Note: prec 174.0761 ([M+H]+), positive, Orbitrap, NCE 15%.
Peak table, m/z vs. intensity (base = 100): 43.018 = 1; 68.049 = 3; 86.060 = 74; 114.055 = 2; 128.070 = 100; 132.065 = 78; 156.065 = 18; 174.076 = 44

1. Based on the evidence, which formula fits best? C7H11NO4
2. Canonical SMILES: O=C(O)C1CC(O)CN1C(C)=O
